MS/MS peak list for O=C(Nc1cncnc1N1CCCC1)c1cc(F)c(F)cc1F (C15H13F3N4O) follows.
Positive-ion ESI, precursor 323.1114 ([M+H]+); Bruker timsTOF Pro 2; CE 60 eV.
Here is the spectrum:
major, >30%: 109.0641,121.0517,131.0109 [C6H2F3+],135.0673,159.0059 [C7H2F3O+] | moderate, 5-30%: 70.0657 [C4H8N+],80.0370 [C4H4N2+],94.0401 [C4H4N3+],95.0245,95.0482,96.0559 [C4H6N3+],108.0562,124.0510 [C5H6N3O+],158.0222 [C7H3F3N+],170.0219,225.0272
